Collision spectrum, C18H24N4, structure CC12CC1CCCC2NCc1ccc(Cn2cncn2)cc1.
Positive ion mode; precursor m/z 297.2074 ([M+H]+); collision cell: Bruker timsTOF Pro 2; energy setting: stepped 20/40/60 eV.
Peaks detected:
67.055: 0.28 "C5H7+"
81.070: 0.11 "C6H9+"
91.054: 0.14 "C7H7+"
93.070: 0.14 "C7H9+"
109.102: 1.00 "C8H13+"
120.081: 0.39 "C8H10N+"
189.114: 0.18 "C10H13N4+"
297.208: 0.19 "C18H25N4+"
